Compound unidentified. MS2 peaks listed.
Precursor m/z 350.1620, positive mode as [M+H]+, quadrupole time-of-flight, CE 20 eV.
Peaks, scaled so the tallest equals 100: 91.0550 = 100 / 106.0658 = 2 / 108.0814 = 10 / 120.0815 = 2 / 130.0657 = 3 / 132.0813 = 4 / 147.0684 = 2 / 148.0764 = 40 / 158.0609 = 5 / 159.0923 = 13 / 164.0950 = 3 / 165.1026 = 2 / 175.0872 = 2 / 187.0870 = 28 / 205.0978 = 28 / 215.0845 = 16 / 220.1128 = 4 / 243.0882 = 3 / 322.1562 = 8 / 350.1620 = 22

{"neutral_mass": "349.1539", "diagnostic_ions": "91.0550 = benzyl/tropylium", "formula": "C19H19N5O2", "smiles": "c1ccccc1-c1cn(CC(=O)NCC(=O)NCc2ccccc2)nn1"}
